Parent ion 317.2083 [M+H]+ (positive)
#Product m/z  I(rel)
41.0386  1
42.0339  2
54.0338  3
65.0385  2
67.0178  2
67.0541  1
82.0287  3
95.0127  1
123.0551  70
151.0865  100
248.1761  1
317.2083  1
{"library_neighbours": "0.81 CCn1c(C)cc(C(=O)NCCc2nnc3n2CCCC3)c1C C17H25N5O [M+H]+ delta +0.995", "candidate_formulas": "C16H24N6O (-0.4 ppm), C18H27F3O (-1.2 ppm), C11H24F4N6 (+3.7 ppm); 9 CHNOPSFCl formulas within 5 ppm", "formula": "C16H24N6O", "smiles": "CCn1nc(C)c(C(=O)N2CCCC(Cn3ccnn3)C2)c1C", "name": "1-(1-ethyl-3,5-dimethyl-1H-pyrazole-4-carbonyl)-3-[(1H-1,2,3-triazol-1-yl)methyl]piperidine", "instrument": "Orbitrap ID-X, MSn scans merged into one pseudo-MS2", "collision_energy": "stepped or merged NCE 20/30/40/60"}
